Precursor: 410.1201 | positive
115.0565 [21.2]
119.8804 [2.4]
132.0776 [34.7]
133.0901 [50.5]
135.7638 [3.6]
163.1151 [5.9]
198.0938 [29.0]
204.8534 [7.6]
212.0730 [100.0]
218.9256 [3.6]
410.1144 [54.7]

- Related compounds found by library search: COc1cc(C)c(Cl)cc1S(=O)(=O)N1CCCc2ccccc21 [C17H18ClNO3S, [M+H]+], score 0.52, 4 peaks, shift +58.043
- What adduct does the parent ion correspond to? [M+Na]+
- Which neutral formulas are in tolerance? C21H22FNO3S (+1.1 ppm), C13H23F6NO3S (+1.5 ppm), C16H22F5NO2S (+4.5 ppm), C21H17N5O3 (-5.8 ppm), C19H21F4NOS (+7.4 ppm); 110 CHNOPSFCl formulas within 10 ppm
- Determine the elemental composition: C21H22FNO3S
- Note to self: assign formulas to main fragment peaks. 212.0730 C10H14NO2S+
- Proper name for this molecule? N-{[5-(3-fluoro-2-methylphenyl)furan-2-yl]methyl}-3-(methanesulfonylmethyl)-2-methylaniline
- In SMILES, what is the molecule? c1(F)cccc(-c2ccc(CNc3cccc(CS(C)(=O)=O)c3C)o2)c1C
- MS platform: Bruker timsTOF Pro 2
- CE: 40 eV
- Collision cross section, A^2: 260.5
